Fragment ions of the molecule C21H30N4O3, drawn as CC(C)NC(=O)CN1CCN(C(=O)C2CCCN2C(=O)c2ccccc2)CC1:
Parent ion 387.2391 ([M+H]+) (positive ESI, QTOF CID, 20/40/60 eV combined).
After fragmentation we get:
387.240=25.4 <C21H31N4O3+>
202.087=49.8 <C12H12NO2+>
186.161=2.2 <C9H20N3O+>
174.092=57.1 <C11H12NO+>
105.034=100.0 <C7H5O+>
77.039=10.7 <C6H5+>
Ion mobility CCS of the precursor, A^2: 194.4
